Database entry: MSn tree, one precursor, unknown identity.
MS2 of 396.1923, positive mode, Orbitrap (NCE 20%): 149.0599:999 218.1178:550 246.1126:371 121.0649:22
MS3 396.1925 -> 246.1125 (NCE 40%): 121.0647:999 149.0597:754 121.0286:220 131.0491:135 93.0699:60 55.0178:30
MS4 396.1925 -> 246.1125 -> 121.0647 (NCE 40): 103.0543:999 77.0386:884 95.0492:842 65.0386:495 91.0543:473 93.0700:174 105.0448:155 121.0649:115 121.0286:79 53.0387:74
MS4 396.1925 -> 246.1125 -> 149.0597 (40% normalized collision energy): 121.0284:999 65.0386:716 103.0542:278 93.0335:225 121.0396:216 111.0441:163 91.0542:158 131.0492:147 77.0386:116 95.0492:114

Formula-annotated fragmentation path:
C22H26N3O4+ -(C8H10N2O)-> C14H16NO3+ -(C6H7NO2)-> C8H9O+
C22H26N3O4+ -(C8H10N2O)-> C14H16NO3+ -(C5H7NO)-> C9H9O2+
Ion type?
[M+H]+
Chemical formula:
C22H25N3O4
Structure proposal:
c1(OCC)ccccc1C(=O)N1CCCC1C(=O)Nc1cccc(C(=O)NC)c1
